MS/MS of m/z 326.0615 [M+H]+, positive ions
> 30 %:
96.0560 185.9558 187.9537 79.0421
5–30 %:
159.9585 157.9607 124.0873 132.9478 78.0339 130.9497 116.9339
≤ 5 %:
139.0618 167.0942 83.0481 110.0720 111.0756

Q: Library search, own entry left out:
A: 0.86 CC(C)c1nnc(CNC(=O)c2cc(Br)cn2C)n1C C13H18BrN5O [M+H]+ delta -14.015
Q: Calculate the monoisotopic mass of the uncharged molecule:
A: 325.0538
Q: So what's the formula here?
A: C12H16BrN5O
Q: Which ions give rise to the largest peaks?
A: 185.9558 C6H5BrNO+, 157.9607 C5H5BrN+, 124.0873 C6H10N3+, 96.0560 C4H6N3+, 79.0421 C5H5N+
Q: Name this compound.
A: 4-bromo-N-[2-(4-ethyl-4H-1,2,4-triazol-3-yl)ethyl]-1-methyl-1H-pyrrole-2-carboxamide
Q: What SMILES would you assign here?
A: CCn1cnnc1CCNC(=O)c1cc(Br)cn1C
Q: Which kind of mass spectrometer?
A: Bruker timsTOF Pro 2
Q: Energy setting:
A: 60 eV
Q: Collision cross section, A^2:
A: 169.6
